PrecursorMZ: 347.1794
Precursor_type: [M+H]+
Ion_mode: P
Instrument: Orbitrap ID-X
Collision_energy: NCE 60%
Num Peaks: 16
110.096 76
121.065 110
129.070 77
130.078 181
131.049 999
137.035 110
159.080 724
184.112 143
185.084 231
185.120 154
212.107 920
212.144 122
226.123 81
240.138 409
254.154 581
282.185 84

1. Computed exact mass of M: 346.1715
2. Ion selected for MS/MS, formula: C19H27N2O2S+
3. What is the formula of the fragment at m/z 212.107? C14H14NO+
4. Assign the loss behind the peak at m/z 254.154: C2H7NOS
5. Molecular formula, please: C19H26N2O2S
6. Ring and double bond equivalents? 8
7. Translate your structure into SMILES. N=S1(=O)CCCC2(CCCN2C(=O)c2cccc(C3CCC3)c2)C1
